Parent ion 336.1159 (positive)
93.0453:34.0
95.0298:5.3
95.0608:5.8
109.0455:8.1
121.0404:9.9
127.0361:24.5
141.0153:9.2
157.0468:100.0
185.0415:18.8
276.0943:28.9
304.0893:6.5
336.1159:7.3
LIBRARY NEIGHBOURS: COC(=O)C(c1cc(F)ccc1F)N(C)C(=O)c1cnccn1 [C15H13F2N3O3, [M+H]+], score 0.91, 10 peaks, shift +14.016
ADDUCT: [M+H]+
NEUTRAL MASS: 335.1081
FORMULA: C16H15F2N3O3
FRAGMENTS: 276.0943 C14H12F2N3O+, 157.0468 C8H7F2O+, 127.0361 C7H5F2+
SMILES: COC(=O)C(c1cc(F)ccc1F)N(C)C(=O)c1cnc(C)cn1
INSTRUMENT: Bruker timsTOF Pro 2
COLLISION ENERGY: stepped 20/40/60 eV
CCS: 166.6
